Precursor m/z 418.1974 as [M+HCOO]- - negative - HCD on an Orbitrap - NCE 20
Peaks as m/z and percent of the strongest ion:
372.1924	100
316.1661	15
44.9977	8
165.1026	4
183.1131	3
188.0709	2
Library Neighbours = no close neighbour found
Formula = C20H27N3O4
Smiles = N(C(=O)C1CCCCN1C(=O)CC)C1CC(=O)N(c2cccc(OC)c2)C1
